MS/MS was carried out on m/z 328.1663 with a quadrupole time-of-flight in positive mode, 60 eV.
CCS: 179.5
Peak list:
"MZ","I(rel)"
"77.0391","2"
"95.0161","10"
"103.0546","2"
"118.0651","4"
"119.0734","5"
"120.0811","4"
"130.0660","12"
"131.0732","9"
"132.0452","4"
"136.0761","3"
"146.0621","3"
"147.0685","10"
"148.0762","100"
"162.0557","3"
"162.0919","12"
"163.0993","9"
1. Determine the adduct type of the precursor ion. [M+H]+
2. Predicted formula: C18H21N3O3
3. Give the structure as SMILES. CCCn1nc(C(=O)N2CCCc3cc(OC)ccc32)ccc1=O
